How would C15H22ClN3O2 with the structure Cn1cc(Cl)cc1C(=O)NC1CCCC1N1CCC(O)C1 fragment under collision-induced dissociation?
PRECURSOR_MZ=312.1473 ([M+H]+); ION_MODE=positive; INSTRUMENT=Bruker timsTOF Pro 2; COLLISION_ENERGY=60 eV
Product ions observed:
```
67.0547 37
78.0343 154
79.0417 39
80.0502 33
81.0578 128
87.0001 189
114.0109 331
116.0268 210
142.0057 1000
```
CCS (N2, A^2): 176.1
